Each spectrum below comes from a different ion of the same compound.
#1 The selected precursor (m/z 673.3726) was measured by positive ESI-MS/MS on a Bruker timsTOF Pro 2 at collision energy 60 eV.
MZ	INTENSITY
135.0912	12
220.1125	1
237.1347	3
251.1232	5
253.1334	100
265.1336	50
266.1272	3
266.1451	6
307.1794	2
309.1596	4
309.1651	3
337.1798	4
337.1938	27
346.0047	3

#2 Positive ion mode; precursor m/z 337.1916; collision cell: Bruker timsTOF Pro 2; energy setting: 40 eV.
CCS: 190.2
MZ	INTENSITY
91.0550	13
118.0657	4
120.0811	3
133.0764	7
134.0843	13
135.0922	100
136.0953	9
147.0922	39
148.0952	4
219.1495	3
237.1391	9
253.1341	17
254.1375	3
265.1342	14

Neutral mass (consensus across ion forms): 336.1827 from 673.3726 as [2M+H]+, 336.1843 from 337.1916 as [M+H]+
FORMULA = C21H24N2O2
FRAGMENTS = from the [M+H]+ precursor, 265.1342 C17H17N2O+; 253.1341 C16H17N2O+; 147.0922 C9H11N2+; 135.0922 C8H11N2+; 91.0550 C7H7+
SMILES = N(c1ccc2c(c1)N(C(=O)Cc1ccccc1)CC2)C1CCOCC1
